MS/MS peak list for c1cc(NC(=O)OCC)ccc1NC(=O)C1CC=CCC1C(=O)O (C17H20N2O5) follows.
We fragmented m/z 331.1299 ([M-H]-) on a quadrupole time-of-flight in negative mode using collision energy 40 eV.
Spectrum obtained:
287.1397 / 12 <C16H19N2O3->; 285.1246 / 4 <C16H17N2O3->; 267.0784 / 4 <C15H11N2O3->
241.0981 / 56 <C14H13N2O2->; 239.0830 / 3 <C14H11N2O2->; 215.1188 / 11 <C13H15N2O->
214.1109 / 12; 213.0667 / 4 <C12H9N2O2->; 205.0623 / 13 <C10H9N2O3->
179.0828 / 50 <C9H11N2O2->; 161.0368 / 2 <C8H5N2O2->; 159.0204 / 42 <C8H3N2O2->
151.0404 / 19 <C8H7O3->; 133.0410 / 42 <C7H5N2O->; 133.0297 / 12 <C8H5O2->
107.0512 / 37 <C7H7O->; 106.0540 / 100 <C6H6N2->; 105.0456 / 5 <C6H5N2->
79.0556 / 6 <C6H7->
CCS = 188.2
